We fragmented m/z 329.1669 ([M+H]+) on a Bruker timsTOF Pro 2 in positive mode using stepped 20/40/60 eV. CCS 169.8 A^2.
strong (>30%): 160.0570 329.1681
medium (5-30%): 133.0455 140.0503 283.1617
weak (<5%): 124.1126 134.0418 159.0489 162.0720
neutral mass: 328.1587
formula: C19H21FN2O2
neutral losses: CH2O2 (formic acid (or H2O + CO)) to 283.1617
smiles: O=C(O)C1CC2CCCCC2N1Cc1cc(F)cc2cccnc12
